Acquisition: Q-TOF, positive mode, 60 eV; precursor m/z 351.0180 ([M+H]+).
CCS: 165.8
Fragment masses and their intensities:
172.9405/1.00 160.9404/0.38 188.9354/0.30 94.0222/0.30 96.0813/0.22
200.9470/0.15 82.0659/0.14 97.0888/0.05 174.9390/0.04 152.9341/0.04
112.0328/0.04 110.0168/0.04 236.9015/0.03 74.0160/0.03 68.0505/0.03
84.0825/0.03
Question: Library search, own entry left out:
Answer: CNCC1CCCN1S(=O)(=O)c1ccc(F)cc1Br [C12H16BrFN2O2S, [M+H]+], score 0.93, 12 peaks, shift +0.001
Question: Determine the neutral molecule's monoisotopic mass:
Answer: 350.0100
Question: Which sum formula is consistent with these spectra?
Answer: C12H16BrFN2O2S
Question: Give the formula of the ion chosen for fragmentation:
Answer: C12H17BrFN2O2S+
Question: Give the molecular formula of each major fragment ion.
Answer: 172.9405 C6H3BrF+, 96.0813 C6H10N+, 94.0222 C6H3F+
Question: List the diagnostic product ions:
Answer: 84.0825 = tetrahydropyridinium (piperidine type)
Question: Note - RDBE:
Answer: 5
Question: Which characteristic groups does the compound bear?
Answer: primary amine; sulfonamide; benzene ring; piperidine; aryl fluoride; aryl bromide
Question: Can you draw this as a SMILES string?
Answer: S(=O)(=O)(c1c(F)cccc1Br)N1CCC(CN)CC1
